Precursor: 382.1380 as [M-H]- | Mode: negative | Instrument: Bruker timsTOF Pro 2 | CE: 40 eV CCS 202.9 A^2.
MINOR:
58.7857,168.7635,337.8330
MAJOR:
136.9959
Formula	C18H20F3N3O3
Smiles	CCC1(CNC(=O)c2cccc(-c3noc(C(F)(F)F)n3)c2)CCOCC1
